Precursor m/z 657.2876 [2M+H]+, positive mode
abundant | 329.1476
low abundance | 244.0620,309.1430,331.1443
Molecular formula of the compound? C16H19F3N2O2
Which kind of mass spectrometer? Bruker timsTOF Pro 2
Energy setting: 40 eV
Collision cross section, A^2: 239.5
